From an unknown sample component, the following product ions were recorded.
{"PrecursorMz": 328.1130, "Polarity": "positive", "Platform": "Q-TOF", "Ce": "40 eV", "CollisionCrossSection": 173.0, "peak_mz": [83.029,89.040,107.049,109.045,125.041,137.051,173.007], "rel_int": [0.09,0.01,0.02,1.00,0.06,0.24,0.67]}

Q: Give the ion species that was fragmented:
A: [M+H]+
Q: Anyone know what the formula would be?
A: C14H18FN3O3S
Q: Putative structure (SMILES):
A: Cc1ccc(F)c(S(=O)(=O)NCc2noc(C(C)(C)C)n2)c1
Q: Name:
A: N-[(5-tert-butyl-1,2,4-oxadiazol-3-yl)methyl]-2-fluoro-5-methylbenzene-1-sulfonamide
